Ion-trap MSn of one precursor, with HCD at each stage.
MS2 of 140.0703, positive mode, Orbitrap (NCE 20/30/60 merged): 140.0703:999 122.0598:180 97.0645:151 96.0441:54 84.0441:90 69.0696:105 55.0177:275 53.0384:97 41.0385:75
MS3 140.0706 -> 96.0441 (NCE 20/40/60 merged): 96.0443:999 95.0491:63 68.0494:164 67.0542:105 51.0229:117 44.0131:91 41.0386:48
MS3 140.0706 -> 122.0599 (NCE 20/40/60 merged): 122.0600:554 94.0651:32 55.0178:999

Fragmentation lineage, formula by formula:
C7H10NO2+ -(C2H4O)-> C5H6NO+
C7H10NO2+ -(H2O)-> C7H8NO+
Q: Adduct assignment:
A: [M+H]+
Q: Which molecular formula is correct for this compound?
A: C7H9NO2
Q: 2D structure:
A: O=C1CCC2CCC(=O)N12
Q: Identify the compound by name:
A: Rolziracetam
